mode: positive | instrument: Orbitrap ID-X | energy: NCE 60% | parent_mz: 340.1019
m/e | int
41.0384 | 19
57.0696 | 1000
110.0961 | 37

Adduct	[M+H]+
Neutral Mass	339.0946
Formula	C15H22BrN3O
Groups	amide; piperidine; pyrrolidine; pyrazole; aryl bromide
Smiles	CC(C)(C)C(=O)N1C2CCC1CC(n1cc(Br)cn1)C2
